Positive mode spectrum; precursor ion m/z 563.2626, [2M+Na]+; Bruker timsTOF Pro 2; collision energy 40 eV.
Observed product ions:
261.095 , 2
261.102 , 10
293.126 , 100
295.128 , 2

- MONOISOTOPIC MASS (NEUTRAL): 270.1368
- Which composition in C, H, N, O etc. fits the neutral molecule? C16H18N2O2
- Exercise: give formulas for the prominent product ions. 293.126 C16H18N2NaO2+
